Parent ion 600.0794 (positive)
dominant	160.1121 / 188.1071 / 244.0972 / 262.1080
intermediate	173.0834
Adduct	[M+H]+
Formula	C27H26BrN3O6S
Precursor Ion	C27H27BrN3O6S+
Fragments	244.0972 C14H14NO3+; 188.1071 C12H14NO+; 160.1121 C11H14N+
Smiles	CCN(CC)c1ccc2cc(C(=O)N3CCN(C(=O)C4=Cc5c(Br)cccc5S4(=O)=O)CC3)c(=O)oc2c1
Name	STAT3-IN-3
Instrument	Orbitrap ID-X
Collision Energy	NCE 60%
